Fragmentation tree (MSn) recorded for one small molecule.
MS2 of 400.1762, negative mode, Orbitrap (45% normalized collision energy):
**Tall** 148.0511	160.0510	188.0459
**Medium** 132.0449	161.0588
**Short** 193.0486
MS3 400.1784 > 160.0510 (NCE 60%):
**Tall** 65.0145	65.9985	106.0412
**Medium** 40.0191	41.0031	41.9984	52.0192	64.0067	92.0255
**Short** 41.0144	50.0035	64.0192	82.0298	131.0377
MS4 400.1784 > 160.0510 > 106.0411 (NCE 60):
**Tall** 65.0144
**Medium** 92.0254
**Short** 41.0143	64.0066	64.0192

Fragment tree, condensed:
C23H22N5O2- -(C15H16N2O)-> C8H6N3O- -(C3H2O)-> C5H4N3-
- Give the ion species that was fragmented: [M-H]-
- What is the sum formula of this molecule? C23H23N5O2
- Propose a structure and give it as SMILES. Cc1nc2cc[nH]n2c(=O)c1CC(=O)N(Cc1ccccc1)C(C)c1ccccn1
